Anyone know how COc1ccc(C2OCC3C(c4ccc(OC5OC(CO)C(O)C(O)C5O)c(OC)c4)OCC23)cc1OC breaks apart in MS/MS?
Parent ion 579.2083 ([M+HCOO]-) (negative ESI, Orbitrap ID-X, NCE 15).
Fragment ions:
m/z	norm. int. %	assignment
579.207	26
371.148	87	C21H23O6-
207.049	13
161.045	25	C6H9O5-
101.024	5	C4H5O3-
44.998	100	CHO2-
